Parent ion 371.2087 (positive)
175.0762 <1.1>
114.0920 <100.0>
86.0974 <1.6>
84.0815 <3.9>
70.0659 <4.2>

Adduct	[M+H]+
Candidate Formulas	C17H35FO3S2 (+0.7 ppm), C20H26N4O3 (+2.5 ppm), C16H30F3N2O2P (+4.7 ppm), C17H36ClO4P (-6.9 ppm), C13H31N4O6P (+8.9 ppm); 55 CHNOPSFCl formulas within 10 ppm
Formula	C20H26N4O3
Smiles	O=C(Nc1cnn(CCN2CCOCC2)c1)c1cccc(C2CCOC2)c1
Instrument	Bruker timsTOF Pro 2
Collision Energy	40 eV
Ccs	204.1
